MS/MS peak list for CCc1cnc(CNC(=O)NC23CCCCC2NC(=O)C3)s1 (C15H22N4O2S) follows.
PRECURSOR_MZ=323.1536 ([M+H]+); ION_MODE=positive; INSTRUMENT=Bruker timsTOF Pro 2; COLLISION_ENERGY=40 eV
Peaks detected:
large | 126.0374 [C6H8NS+]
medium | 99.0266 138.0916 [C8H12NO+] 143.0642 [C6H11N2S+]
small | 95.0859 [C7H11+] 121.0651 [C8H9O+] 169.0434 [C7H9N2OS+]
Ion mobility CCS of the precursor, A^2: 173.9
